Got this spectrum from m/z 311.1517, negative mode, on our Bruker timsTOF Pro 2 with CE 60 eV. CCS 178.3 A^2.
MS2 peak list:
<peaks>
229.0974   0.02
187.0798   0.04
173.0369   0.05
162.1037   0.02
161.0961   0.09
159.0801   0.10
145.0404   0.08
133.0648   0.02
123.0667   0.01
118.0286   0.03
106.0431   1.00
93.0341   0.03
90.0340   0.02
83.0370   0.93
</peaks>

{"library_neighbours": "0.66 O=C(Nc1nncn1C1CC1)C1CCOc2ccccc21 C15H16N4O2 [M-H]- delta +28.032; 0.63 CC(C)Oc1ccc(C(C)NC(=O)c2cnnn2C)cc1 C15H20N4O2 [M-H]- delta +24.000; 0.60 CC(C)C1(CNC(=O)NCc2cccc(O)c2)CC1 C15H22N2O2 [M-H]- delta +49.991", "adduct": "[M-H]-", "candidate_formulas": "C17H20N4O2 (+1.1 ppm), C14H21FN4O3 (-2.5 ppm), C14H26F2O3S (+6.1 ppm), C9H25ClN8S (-6.9 ppm); 31 CHNOPSFCl formulas within 10 ppm", "formula": "C17H20N4O2", "smiles": "n1cn(C2CC2)c(NC(=O)C2CC(C)(C)Oc3ccccc32)n1"}
